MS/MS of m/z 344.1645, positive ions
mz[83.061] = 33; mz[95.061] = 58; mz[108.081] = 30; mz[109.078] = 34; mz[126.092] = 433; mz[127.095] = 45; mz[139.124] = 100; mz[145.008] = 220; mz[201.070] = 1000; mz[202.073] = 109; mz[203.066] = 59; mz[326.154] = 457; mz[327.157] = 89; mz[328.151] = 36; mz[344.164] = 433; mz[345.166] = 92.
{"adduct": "[M+H]+", "formula": "C15H25N3O4S", "fragments": "326.154 C15H24N3O3S+; 201.070 C8H13N2O2S+; 145.008 C4H5N2O2S+; 139.124 C8H15N2+; 126.092 C7H12NO+", "groups": "carboxylic acid; sulfonamide; piperidine; pyrazole", "smiles": "CCCCn1cc(S(=O)(=O)N2CCCC(CC(=O)O)C2)c(C)n1", "instrument": "Bruker timsTOF Pro 2", "collision_energy": "20/40/60 eV combined", "ccs": "178.6"}
